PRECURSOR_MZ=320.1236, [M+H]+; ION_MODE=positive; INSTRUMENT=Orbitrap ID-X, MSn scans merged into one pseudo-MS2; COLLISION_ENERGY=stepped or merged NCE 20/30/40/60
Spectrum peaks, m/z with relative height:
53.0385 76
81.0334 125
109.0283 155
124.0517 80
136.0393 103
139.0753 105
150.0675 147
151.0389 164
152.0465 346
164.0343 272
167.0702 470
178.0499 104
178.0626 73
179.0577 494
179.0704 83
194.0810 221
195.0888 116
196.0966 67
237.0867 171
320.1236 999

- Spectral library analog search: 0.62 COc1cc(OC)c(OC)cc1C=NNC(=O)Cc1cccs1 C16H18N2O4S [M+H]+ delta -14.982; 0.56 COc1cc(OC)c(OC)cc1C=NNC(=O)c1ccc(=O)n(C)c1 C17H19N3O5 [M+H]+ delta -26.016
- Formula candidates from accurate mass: C15H17N3O5 (-1.6 ppm), C16H18FN3OS (+2.7 ppm), C14H20F2NO3P (+4.5 ppm); 21 CHNOPSFCl formulas within 5 ppm
- So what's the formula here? C15H17N3O5
- Annotate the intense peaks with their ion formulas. 194.0810 C10H12NO3+, 179.0577 C9H9NO3+, 167.0702 C9H11O3+
- Molecular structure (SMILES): c1(C)cc(C(=O)NN=Cc2cc(OC)c(OC)cc2OC)no1
- Known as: 5-methyl-N'-(2,4,5-trimethoxybenzylidene)-3-isoxazolecarbohydrazide
